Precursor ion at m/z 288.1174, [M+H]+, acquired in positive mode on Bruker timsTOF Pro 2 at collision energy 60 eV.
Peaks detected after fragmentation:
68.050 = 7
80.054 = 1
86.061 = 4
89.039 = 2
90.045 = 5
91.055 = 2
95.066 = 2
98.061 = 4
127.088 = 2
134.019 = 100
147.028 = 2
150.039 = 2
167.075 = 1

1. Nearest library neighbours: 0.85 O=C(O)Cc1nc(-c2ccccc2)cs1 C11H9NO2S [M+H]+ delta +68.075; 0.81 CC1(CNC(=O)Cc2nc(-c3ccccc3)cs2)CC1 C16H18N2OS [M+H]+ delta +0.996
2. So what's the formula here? C15H17N3OS
3. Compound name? N-methyl-1-[(4-phenyl-1,3-thiazol-2-yl)methyl]azetidine-3-carboxamide
4. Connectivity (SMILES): CNC(=O)C1CN(Cc2nc(-c3ccccc3)cs2)C1
